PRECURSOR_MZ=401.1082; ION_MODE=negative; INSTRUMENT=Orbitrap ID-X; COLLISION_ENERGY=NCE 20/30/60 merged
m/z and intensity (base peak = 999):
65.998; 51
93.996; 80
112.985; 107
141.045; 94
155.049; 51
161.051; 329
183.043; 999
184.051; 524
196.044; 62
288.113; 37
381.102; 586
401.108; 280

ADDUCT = [M-H]-
FORMULA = C19H19FN4O3S
SMILES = CNS(=O)(=O)c1cccc(C(C)NC(=O)c2cn[nH]c2-c2ccccc2F)c1
